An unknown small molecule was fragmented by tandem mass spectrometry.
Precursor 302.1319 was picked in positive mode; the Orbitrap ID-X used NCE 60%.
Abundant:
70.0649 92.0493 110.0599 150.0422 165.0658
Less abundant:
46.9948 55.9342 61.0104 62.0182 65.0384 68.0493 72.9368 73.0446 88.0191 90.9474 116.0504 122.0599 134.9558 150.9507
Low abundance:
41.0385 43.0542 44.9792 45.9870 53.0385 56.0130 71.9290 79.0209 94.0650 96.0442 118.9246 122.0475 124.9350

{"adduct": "[M+H]+", "neutral_mass": "301.1238", "precursor_ion": "C13H18F2N3O3+", "fragments": "165.0658 C8H9N2O2+; 150.0422 C7H6N2O2+; 110.0599 C6H8NO+; 92.0493 C6H6N+; 70.0649 C4H8N+", "diagnostic_ions": "70.0649 = pyrrolinium (proline/pyrrolidine immonium)", "formula": "C13H17F2N3O3", "rdbe": "6", "groups": "methoxy, urea, pyridine, pyrrolidine", "smiles": "COc1ccc(C)nc1NC(=O)N1CCC(OC(F)F)C1"}
